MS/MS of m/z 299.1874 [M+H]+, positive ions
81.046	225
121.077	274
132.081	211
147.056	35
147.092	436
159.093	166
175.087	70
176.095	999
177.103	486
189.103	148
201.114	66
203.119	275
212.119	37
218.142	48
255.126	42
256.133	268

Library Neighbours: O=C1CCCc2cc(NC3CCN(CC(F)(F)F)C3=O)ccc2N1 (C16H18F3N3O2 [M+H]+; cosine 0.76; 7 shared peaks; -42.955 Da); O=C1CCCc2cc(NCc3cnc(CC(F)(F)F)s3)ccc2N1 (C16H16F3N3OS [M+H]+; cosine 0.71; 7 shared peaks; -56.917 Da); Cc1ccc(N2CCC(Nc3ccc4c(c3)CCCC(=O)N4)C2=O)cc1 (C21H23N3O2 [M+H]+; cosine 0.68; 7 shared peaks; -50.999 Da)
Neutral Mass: 298.1794
Candidate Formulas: C9H24ClFN8 (+1.6 ppm), C17H22N4O (+2.6 ppm), C16H27ClN2O (-3.6 ppm), C12H22F4N4 (+6.9 ppm); 17 CHNOPSFCl formulas within 10 ppm
Formula: C17H22N4O
Precursor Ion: C17H23N4O+
Smiles: CC(C)n1nccc1CNc1ccc2c(c1)CCCC(=O)N2
Instrument: Bruker timsTOF Pro 2
Collision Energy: 40 eV
Ccs: 180.7
